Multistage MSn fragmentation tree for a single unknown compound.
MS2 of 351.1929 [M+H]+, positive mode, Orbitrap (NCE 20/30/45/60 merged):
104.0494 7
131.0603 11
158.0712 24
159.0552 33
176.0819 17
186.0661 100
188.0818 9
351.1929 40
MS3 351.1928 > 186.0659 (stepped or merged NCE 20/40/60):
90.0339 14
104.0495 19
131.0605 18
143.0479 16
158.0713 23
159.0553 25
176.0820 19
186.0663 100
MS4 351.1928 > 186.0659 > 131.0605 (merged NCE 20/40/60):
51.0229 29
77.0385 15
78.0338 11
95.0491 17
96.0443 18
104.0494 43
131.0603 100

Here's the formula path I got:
C19H23N6O+ -(C9H15N3)-> C10H8N3O+ -(C2HNO)-> C8H7N2+
FORMULA: C19H22N6O
SMILES: Cn1cc(-c2ncccc2C(=O)N2CCC(c3ccnn3C)CC2)cn1
NAME: 2-(1-methyl-1H-pyrazol-4-yl)-3-[4-(1-methyl-1H-pyrazol-5-yl)piperidine-1-carbonyl]pyridine
